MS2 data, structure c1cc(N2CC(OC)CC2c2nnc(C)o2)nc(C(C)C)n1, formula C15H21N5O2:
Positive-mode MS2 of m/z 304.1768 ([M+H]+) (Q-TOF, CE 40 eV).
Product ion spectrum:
30-100%: 164.0823 [C8H10N3O+] / 179.1058 / 188.1187 [C11H14N3+] / 220.1450 [C12H18N3O+] | 5-30%: 149.0588 / 162.1031 [C9H12N3+] / 194.1294 [C10H16N3O+]
